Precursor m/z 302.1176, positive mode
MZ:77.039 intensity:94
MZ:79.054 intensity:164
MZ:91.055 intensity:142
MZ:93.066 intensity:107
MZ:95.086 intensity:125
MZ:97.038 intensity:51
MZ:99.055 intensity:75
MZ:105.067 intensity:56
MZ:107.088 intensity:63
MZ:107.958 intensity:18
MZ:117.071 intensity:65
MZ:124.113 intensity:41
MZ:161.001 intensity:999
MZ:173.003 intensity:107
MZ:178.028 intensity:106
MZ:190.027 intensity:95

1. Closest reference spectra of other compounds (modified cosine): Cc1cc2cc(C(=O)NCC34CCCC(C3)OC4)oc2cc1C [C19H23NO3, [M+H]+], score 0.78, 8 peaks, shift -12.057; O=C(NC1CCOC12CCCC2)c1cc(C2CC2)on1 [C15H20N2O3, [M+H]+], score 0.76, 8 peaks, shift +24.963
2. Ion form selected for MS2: [M+H]+
3. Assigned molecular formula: C12H19N3O4S
4. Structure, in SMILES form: Cc1onc(N)c1S(=O)(=O)NCCC1CC2CCC1O2
5. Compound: 3-amino-5-methyl-N-(2-{7-oxabicyclo[2.2.1]heptan-2-yl}ethyl)-1,2-oxazole-4-sulfonamide
6. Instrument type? Bruker timsTOF Pro 2
7. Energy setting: 40 eV
8. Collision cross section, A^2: 193.6
